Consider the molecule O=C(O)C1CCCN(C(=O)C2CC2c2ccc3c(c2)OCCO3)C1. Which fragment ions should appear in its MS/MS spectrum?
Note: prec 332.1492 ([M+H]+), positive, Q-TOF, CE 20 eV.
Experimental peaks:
- Abundant [> 30 %]: 332.150; 203.071
- Less abundant [5–30 %]: 314.139; 175.076; 130.087
- Low abundance [≤ 5 %]: 112.076
CCS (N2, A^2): 180.1
